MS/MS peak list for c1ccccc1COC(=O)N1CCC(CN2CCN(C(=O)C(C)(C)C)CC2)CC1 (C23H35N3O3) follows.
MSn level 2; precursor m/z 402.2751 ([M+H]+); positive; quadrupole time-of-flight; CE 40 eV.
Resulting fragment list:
Intense: 91.054
Moderate: 98.097,188.144,225.147
Faint: 96.081
Ion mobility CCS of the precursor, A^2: 195.4
